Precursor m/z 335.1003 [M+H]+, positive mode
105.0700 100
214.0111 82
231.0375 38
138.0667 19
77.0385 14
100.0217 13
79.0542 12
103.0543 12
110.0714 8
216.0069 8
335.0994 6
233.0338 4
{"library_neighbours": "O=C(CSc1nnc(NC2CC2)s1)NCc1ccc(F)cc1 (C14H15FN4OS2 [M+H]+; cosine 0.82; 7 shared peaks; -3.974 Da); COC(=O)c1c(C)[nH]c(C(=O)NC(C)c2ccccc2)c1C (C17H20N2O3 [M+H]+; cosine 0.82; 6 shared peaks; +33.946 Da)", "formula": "C15H18N4OS2", "fragments": "231.0375 C7H11N4OS2+, 214.0111 C7H8N3OS2+, 105.0700 C8H9+", "smiles": "CC(NC(=O)CSc1nnc(NC2CC2)s1)c1ccccc1", "instrument": "Bruker timsTOF Pro 2", "collision_energy": "stepped 20/40/60 eV", "ccs": "183.2"}
